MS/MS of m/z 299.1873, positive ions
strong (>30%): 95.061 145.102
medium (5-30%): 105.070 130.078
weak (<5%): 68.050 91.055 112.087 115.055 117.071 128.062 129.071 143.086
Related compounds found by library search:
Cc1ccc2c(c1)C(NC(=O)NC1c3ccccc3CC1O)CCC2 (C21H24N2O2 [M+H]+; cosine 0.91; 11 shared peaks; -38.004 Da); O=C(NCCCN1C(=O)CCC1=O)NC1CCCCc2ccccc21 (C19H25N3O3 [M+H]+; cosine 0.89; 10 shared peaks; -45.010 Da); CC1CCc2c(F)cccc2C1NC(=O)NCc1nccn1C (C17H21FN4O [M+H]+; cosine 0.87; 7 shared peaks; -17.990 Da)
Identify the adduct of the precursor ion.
[M+H]+
So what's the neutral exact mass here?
298.1794
Candidate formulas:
C17H22N4O (+2.2 ppm), C13H27FO6 (+2.9 ppm), C15H27N2O2P (-3.3 ppm), C16H26O5 (+6.7 ppm), C11H27ClN4O3 (+9.6 ppm); 17 CHNOPSFCl formulas within 10 ppm
Provide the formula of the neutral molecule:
C17H22N4O
Key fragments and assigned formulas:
145.102 C11H13+, 130.078 C10H10+, 117.071 C9H9+, 105.070 C8H9+, 95.061 C5H7N2+
Give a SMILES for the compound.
Cc1ccc2c(c1)C(NC(=O)NCc1cn(C)cn1)C(C)C2
Instrument:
Bruker timsTOF Pro 2
Energy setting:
40 eV
Collision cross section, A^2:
177.4
